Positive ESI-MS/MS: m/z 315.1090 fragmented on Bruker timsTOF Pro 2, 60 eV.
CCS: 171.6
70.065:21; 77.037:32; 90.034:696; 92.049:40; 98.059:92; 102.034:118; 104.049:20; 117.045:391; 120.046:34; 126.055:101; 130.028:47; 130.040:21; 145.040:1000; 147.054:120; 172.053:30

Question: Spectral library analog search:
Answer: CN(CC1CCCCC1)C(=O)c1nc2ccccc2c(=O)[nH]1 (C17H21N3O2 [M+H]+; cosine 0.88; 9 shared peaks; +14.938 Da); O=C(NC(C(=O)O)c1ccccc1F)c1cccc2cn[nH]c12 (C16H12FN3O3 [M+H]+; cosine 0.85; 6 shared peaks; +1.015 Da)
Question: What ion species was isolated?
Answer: [M+H]+
Question: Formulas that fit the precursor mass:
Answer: C15H14N4O4 (+0.7 ppm), C8H11F5N8 (-3.1 ppm), C15H14F4N2O (-8.0 ppm), C15H15ClN6 (-9.4 ppm); 51 CHNOPSFCl formulas within 10 ppm
Question: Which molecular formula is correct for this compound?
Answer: C15H14N4O4
Question: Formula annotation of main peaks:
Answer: 147.054 C8H7N2O+; 145.040 C8H5N2O+; 126.055 C6H8NO2+; 117.045 C7H5N2+; 98.059 C5H8NO+
Question: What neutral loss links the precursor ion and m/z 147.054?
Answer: C7H8N2O3
Question: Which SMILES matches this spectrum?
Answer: O=C(NCCN1C(=O)CCC1=O)c1nc2ccccc2c(=O)[nH]1
